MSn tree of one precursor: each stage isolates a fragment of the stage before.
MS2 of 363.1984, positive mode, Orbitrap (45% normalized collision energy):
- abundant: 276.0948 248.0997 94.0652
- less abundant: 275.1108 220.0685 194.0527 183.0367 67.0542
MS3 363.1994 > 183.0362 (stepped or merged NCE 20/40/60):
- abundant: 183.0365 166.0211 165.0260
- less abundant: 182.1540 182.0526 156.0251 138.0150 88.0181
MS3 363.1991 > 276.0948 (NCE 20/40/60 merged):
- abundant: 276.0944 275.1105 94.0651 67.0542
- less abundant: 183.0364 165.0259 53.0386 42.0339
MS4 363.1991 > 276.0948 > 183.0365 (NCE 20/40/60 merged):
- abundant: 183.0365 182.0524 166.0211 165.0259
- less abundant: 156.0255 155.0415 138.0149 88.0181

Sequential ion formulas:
C19H25F2N4O+ -(C5H13N)-> C14H12F2N3O+
1. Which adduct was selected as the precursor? [M+H]+
2. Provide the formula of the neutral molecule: C19H24F2N4O
3. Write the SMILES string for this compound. CCCC(C)NC(=O)C1CCCN(c2cnc3cc(F)c(F)cc3n2)C1
